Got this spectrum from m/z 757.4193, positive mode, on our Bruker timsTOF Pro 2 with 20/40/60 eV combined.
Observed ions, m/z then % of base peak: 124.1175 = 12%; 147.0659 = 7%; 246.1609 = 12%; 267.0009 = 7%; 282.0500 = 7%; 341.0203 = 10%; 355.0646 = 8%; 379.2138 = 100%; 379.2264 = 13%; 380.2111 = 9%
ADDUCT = [2M+H]+
NEUTRAL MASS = 378.2056
FORMULA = C22H26N4O2
PRECURSOR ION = C44H53N8O4+
SMILES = O=C(CCc1ccncc1)N1CCN(C2CCN(c3ccccc3)C2=O)CC1
